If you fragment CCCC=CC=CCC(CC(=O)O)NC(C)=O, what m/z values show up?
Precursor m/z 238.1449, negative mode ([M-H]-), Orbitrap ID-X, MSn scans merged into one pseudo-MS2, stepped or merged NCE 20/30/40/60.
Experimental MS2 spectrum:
41.9982:24[CNO-] 58.0295:53[C2H4NO-] 135.1177:100[C10H15-] 196.1339:22[C11H18NO2-] 238.1440:52[C13H20NO3-]
